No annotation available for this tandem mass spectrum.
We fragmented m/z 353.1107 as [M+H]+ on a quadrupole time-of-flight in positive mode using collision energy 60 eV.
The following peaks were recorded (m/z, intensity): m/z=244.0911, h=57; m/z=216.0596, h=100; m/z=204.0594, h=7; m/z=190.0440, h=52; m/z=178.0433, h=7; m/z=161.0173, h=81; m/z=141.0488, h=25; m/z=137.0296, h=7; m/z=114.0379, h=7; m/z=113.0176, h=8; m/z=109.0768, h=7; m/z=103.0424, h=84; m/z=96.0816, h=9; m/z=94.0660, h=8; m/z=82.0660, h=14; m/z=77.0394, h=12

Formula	C15H20N4O2S2
Smiles	CS(=O)(=O)NCC1CCCN(c2nnc(-c3ccccc3)s2)C1
